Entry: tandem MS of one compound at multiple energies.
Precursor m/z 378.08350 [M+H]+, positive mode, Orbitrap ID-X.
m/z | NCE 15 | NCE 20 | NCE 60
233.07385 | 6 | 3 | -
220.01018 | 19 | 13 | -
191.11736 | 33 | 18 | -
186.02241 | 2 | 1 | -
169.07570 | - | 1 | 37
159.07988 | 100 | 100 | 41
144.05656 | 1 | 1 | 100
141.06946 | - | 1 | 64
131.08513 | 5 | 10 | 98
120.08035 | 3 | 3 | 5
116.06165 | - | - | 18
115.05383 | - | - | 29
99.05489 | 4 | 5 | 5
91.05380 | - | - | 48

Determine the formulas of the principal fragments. 220.01018 C7H8ClFN3S+, 191.11736 C11H15N2O+, 169.07570 C11H9N2+, 159.07988 C11H11O+, 141.06946 C11H9+, 131.08513 C10H11+, 115.05383 C9H7+, 91.05380 C7H7+
Give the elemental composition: C18H17ClFN3OS
Tentative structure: Cc1ccc(C2CC2C(=O)NNC(=S)Nc2ccc(F)c(Cl)c2)cc1
